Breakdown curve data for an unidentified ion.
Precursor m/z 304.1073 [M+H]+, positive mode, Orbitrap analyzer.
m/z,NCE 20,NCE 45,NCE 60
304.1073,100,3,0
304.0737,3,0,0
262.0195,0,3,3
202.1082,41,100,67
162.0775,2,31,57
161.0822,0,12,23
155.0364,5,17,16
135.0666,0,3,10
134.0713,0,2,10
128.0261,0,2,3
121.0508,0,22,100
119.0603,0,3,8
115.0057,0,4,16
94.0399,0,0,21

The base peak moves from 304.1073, C13H15ClN7+, at the lowest energy to 121.0508, C5H5N4+, at the highest.
FRAGMENTS: 202.1082 C10H12N5+; 162.0775 C7H8N5+; 161.0822 C8H9N4+; 155.0364 C7H8ClN2+; 134.0713 C7H8N3+; 121.0508 C5H5N4+; 115.0057 C4H4ClN2+
FORMULA: C13H14ClN7
SMILES: C1C(Cn2cc(Cl)cn2)CN1c1nccn2c(C)nnc12
